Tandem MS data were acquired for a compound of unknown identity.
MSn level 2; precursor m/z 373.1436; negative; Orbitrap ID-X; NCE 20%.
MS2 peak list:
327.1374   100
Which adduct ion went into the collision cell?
[M+HCOO]-
What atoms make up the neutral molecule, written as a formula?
C16H17FN6O
Translate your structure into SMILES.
Cc1nc(N(C)CC2CN(c3ccc(C#N)cn3)C2)[nH]c(=O)c1F
